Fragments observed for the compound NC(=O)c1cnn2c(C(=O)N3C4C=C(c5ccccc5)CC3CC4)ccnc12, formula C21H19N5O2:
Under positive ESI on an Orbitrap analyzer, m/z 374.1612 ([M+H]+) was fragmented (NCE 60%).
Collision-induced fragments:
189.041: 7
177.053: 5
167.085: 12
164.045: 42
146.035: 100
141.070: 13
129.070: 6
119.024: 14
118.040: 6
109.039: 6
91.054: 96
